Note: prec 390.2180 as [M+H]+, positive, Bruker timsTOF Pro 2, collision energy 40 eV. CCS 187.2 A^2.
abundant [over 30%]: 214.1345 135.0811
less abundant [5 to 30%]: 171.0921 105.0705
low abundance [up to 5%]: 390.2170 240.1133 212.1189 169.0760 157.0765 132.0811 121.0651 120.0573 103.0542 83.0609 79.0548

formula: C24H27N3O2
groups: amide; methoxy; aniline nitrogen; benzene ring; pyridine; piperazine
smiles: COc1ccccc1C(C)CC(=O)N1CCN(c2cncc3ccccc23)CC1
name: 1-[4-(isoquinolin-4-yl)piperazin-1-yl]-3-(2-methoxyphenyl)butan-1-one
